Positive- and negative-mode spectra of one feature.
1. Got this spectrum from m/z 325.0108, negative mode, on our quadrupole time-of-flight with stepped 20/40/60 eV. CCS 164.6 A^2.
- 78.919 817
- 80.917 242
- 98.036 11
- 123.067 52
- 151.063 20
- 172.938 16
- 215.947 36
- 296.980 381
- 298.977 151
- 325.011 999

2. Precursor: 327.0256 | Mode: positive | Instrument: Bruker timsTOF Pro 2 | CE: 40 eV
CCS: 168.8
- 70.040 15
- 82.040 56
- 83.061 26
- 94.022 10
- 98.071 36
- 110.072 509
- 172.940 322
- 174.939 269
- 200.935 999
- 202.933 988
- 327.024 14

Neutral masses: 326.0181 from 325.0108 as [M-H]-, 326.0183 from 327.0256 as [M+H]+.
Q: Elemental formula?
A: C12H12BrFN4O
Q: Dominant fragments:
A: from the [M-H]- precursor, 296.980 C10H7BrFN4O-; 215.947 C7H4BrFNO-; 123.067 C5H7N4-; 78.919 Br-
Q: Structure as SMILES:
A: CCn1cnnc1CNC(=O)c1cc(F)cc(Br)c1
